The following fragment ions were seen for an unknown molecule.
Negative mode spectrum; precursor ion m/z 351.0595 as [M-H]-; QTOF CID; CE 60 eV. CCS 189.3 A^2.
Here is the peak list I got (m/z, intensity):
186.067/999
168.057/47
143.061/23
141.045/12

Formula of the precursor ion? C14H15N4O3S2-
What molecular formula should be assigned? C14H16N4O3S2
Groups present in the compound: amide, aniline nitrogen, sulfonamide, benzene ring
Structure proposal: n1nc(C)sc1NC(=O)c1ccc(N2CCCS2(=O)=O)cc1C
